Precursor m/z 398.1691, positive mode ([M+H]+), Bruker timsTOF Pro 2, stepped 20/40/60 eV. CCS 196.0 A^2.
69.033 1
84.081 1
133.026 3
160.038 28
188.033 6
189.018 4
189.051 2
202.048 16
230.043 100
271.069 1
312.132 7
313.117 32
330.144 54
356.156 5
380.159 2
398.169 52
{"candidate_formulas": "C15H28ClN3O7 (+0.6 ppm), C19H22F3N3O3 (+1.3 ppm), C23H25FNO2P (+2.8 ppm), C14H23ClF3N7O (+3.4 ppm); 108 CHNOPSFCl formulas within 10 ppm", "formula": "C19H22F3N3O3", "fragments": "330.144 C15H19F3N3O2+; 313.117 C15H16F3N2O2+; 230.043 C10H7F3NO2+", "smiles": "CC(=O)Nc1cc(C(=O)N2CCC(NC(=O)C3CC3)CC2)cc(C(F)(F)F)c1"}
